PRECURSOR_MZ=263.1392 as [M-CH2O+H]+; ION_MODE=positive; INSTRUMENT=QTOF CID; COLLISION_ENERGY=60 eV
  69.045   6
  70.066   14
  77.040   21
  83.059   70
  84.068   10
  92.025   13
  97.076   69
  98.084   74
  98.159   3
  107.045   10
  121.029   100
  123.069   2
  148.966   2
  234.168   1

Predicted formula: C15H20N2O4
If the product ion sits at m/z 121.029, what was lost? C7H14N2O
Structure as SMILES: CN(CC(=O)N1CCc2occc2C1C(=O)O)C1CCC1
Best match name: 5-{2-[cyclobutyl(methyl)amino]acetyl}-4H,5H,6H,7H-furo[3,2-c]pyridine-4-carboxylic acid
